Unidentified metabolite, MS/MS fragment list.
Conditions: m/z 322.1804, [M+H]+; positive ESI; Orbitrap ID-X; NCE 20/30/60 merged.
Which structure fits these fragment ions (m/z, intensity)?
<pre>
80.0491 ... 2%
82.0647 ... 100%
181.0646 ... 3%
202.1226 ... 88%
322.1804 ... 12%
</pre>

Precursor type [M+H]+; M(neutral) = 322.1804 - 1.0073 = 321.1731 Da.
Mass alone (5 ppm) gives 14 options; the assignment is C21H23NO2, error +0.8 ppm, RDBE 11.
Product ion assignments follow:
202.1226 C13H16NO+, loss of C8H8O
82.0647 C5H8N+, loss of C16H16O2
It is 2-(6-phenacylpiperidin-2-yl)-1-phenylethanone, C21H23NO2; SMILES string O=C(CC1CCCC(CC(=O)c2ccccc2)N1)c1ccccc1.
Natural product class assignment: Alkaloids; Lysine alkaloids
